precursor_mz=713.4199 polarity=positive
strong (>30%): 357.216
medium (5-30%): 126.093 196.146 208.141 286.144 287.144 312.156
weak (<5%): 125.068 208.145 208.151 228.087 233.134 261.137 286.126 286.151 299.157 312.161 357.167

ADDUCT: [2M+H]+
FORMULA: C17H24N8O
SMILES: CCN1CCOC(CNc2ncnc3c2cnn3C)C1c1cncn1C
INSTRUMENT: Bruker timsTOF Pro 2
COLLISION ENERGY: 40 eV
CCS: 255.3
